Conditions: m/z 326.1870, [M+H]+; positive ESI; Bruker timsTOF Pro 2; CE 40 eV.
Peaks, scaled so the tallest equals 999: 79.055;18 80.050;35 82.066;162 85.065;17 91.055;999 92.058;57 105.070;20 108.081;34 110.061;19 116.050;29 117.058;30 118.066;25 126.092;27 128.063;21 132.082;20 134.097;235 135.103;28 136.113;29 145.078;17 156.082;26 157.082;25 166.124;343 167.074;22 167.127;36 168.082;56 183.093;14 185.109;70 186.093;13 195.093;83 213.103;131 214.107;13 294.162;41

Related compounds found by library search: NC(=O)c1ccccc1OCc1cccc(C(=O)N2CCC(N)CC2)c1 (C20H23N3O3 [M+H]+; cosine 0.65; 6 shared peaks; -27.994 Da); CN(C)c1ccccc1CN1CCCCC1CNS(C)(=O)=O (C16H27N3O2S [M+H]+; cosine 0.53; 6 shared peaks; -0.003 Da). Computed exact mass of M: 325.1790. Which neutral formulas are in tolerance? C12H23N9S (0.0 ppm), C16H24FN3O3 (-1.4 ppm), C19H23N3O2 (+2.1 ppm), C17H28NO3P (-2.9 ppm), C14H23F4N3O (+6.1 ppm); 27 CHNOPSFCl formulas within 10 ppm. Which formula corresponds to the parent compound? C19H23N3O2. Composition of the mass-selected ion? C19H24N3O2+. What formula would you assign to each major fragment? 166.124 C10H16NO+; 134.097 C9H12N+; 91.055 C7H7+. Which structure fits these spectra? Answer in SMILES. c1ccccc1Cc1noc(C2(OC)CCN(CC#CC)CC2)n1. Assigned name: 4-(3-benzyl-1,2,4-oxadiazol-5-yl)-1-(but-2-yn-1-yl)-4-methoxypiperidine.
